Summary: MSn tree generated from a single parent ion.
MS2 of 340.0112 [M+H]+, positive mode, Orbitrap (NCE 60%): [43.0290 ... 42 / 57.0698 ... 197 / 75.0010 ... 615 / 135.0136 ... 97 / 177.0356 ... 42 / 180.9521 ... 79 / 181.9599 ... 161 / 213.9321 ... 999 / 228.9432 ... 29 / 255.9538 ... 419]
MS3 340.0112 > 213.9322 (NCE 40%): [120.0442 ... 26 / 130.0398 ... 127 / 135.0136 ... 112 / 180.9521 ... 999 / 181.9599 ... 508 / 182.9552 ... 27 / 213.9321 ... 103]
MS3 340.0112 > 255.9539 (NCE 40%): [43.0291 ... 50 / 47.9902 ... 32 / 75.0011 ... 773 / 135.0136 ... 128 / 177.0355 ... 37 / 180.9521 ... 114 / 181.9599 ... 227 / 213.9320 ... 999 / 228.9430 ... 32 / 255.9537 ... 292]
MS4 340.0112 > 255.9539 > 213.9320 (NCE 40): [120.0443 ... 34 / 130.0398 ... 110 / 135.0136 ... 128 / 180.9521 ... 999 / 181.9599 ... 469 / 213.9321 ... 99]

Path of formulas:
C13H15BrN3OS+ -(C5H8O)-> C8H7BrN3S+ -(CH2N2)-> C7H5BrNS+
Provide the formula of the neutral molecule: C13H14BrN3OS. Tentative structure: CC(C)CC(=O)Nc1nc(-c2ccc(Br)cc2)ns1.
